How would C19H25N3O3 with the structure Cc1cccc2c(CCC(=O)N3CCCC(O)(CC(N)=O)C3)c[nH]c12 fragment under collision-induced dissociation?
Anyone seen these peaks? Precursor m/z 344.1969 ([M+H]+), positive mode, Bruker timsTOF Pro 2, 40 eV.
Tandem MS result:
82.0652=11 [C5H8N+]
96.0808=50 [C6H10N+]
112.0763=5 [C6H10NO+]
124.0760=14 [C7H10NO+]
141.1027=31 [C7H13N2O+]
142.0856=3 [C7H12NO2+]
144.0812=100 [C10H10N+]
159.1132=11 [C7H15N2O2+]
186.0920=4 [C12H12NO+]
